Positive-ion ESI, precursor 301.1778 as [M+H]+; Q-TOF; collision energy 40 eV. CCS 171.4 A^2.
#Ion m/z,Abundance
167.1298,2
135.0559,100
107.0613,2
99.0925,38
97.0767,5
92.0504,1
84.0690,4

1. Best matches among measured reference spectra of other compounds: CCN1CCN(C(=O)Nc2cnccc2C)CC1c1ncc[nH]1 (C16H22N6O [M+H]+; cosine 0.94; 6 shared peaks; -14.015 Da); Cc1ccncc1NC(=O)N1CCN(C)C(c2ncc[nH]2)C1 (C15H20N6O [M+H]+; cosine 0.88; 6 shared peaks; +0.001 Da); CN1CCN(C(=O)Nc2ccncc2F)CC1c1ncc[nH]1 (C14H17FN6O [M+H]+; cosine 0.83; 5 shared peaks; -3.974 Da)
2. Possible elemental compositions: C15H20N6O (+2.2 ppm), C17H26F2S (-6.0 ppm), C10H20F4N6 (+6.5 ppm), C14H24N2O5 (+6.7 ppm), C14H27F3OS (-9.8 ppm); 22 CHNOPSFCl formulas within 10 ppm
3. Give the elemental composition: C15H20N6O
4. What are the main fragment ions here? 135.0559 C7H7N2O+, 99.0925 C5H11N2+, 97.0767 C5H9N2+, 84.0690 C4H8N2+
5. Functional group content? tertiary amine, urea, pyridine, piperazine, imidazole
6. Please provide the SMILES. Cc1cncc(NC(=O)N2CCN(C)C(c3ncc[nH]3)C2)c1
